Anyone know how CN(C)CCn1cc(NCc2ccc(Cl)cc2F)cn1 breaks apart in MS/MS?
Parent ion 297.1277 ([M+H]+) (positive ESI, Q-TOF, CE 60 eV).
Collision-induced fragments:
strong (>30%) at m/z 72.081.
medium (5-30%) at m/z 70.065; 143.006.
weak (<5%) at m/z 107.029.
Collision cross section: 172.9
